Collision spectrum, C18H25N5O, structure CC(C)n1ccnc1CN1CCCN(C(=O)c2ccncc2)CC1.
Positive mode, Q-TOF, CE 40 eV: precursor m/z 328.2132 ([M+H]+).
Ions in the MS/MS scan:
81.0452;100 C4H5N2+
175.0869;95 C10H11N2O+
123.0920;89 C7H11N2+
106.0292;9 C6H4NO+
163.0870;7 C9H11N2O+
218.1293;7 C12H16N3O+
Ion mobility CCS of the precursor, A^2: 180.7
